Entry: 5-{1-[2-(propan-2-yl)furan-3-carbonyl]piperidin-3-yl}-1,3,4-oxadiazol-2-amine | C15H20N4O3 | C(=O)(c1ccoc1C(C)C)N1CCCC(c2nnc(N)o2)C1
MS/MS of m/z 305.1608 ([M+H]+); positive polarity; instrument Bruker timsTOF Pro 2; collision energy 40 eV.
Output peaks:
mz_values = np.array([79.054,81.070,91.055,109.029,109.065,119.049,137.061])
intensity_values = np.array([0.05,0.07,0.03,0.03,0.04,0.02,1.00])
Collision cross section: 169.8
